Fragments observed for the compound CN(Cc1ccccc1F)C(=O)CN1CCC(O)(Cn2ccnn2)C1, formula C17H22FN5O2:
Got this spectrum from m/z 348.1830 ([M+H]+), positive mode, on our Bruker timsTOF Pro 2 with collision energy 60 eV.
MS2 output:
181.1082 (rel. int. 30)(C8H13N4O+) 113.0837 (rel. int. 40)(C4H9N4+) 112.0757 (rel. int. 617)(C6H10NO+) 109.0452 (rel. int. 999)(C7H6F+) 98.0603 (rel. int. 231)(C5H8NO+) 98.0053 (rel. int. 63)
96.0813 (rel. int. 794)(C6H10N+) 96.0450 (rel. int. 31) 95.0736 (rel. int. 67) 94.0650 (rel. int. 123)(C6H8N+) 84.0443 (rel. int. 107)(C4H6NO+) 83.0289 (rel. int. 102)
82.0650 (rel. int. 210)(C5H8N+) 80.0498 (rel. int. 45)(C5H6N+) 70.0652 (rel. int. 105)(C4H8N+) 67.0412 (rel. int. 29)(C4H5N+)
